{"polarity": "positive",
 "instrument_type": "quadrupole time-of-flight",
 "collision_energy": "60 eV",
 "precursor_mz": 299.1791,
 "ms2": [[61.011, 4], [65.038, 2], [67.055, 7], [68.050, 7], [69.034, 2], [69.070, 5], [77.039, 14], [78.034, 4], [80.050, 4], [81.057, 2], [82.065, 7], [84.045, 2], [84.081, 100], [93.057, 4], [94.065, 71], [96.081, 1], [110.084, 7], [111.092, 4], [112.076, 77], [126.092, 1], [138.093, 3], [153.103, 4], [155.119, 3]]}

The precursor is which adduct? [M+H]+
Candidate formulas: C15H26N2O2S (+1.1 ppm), C12H25ClF2N4 (-5.9 ppm), C12H28Cl2N4 (+9.1 ppm); 21 CHNOPSFCl formulas within 10 ppm
Molecular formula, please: C15H26N2O2S
What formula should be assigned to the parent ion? C15H27N2O2S+
Which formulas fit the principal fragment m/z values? 112.076 C6H10NO+; 94.065 C6H8N+; 84.081 C5H10N+; 77.039 C6H5+; 68.050 C4H6N+
Key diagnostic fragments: 84.081 = tetrahydropyridinium (piperidine type)
Structure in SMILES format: CC(=O)N1CCC(C(=O)NCCSC2CCCC2)CC1
